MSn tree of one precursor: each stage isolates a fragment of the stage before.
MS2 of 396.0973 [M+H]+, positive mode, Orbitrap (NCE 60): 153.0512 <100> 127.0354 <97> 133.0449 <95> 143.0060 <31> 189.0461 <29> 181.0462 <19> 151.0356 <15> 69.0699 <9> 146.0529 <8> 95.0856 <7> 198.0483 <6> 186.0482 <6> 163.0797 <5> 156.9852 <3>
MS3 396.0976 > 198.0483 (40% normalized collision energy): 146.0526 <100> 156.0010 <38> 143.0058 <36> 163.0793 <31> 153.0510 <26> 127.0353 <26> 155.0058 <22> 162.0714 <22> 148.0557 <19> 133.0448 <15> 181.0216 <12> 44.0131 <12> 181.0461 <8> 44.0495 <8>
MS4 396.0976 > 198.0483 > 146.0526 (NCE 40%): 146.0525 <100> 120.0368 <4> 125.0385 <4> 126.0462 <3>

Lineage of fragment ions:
C20H18ClF3NO2+ -(C10H8F2O2)-> C10H10ClFN+ -(ClH3N)-> C10H7F+
{"formula": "C20H17ClF3NO2", "smiles": "O=C(NC1CCOC1c1ccc(Cl)c(F)c1)C1CC1c1c(F)cccc1F"}
